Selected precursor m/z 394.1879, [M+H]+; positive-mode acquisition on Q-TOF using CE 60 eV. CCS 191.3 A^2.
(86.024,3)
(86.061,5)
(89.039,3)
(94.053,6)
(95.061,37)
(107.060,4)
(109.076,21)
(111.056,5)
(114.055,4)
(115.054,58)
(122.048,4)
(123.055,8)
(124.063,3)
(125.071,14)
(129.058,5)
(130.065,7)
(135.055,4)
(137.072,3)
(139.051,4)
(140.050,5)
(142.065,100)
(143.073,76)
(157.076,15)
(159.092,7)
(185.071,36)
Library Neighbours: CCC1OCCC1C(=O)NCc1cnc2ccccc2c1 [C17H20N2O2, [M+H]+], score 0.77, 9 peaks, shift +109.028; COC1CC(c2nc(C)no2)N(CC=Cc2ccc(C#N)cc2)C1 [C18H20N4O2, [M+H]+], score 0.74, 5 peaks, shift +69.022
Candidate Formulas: C14H28F4N3O3P (+0.5 ppm), C21H23N5O3 (+1.4 ppm), C20H27NO7 (+4.8 ppm), C18H29F2NO4S (+5.3 ppm), C11H26F3N7O3S (+9.2 ppm); 81 CHNOPSFCl formulas within 10 ppm
Formula: C21H23N5O3
Fragments: 143.073 C10H9N+, 142.065 C10H8N+, 95.061 C5H7N2+
Smiles: CCN1C(=O)COC(C(=O)NCc2cnc3ccccc3c2)C1c1cnn(C)c1
